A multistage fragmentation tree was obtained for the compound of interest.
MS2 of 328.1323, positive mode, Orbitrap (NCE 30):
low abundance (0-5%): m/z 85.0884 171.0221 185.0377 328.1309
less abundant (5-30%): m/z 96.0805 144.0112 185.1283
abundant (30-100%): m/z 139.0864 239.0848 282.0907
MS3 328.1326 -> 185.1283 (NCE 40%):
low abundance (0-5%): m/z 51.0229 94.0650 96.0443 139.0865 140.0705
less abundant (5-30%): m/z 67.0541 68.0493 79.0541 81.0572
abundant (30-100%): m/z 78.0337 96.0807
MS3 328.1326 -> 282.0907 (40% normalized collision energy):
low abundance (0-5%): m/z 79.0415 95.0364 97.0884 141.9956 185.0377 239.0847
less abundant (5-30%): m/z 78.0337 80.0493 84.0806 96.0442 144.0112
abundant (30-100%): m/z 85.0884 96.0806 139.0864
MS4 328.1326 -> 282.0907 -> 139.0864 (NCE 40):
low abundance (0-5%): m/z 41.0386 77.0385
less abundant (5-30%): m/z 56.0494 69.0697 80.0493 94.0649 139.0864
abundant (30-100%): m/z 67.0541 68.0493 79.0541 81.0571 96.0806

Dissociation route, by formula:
C14H22N3O4S+ -(C5H5NO2S)-> C9H17N2O2+
C14H22N3O4S+ -(C2H6O)-> C12H16N3O3S+ -(C5H5NO2S)-> C7H11N2O+
Q: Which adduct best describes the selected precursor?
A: [M+H]+
Q: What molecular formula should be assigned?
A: C14H21N3O4S
Q: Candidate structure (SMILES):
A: C1(CNC(=O)OCC)CCN(S(=O)(=O)c2cccnc2)CC1
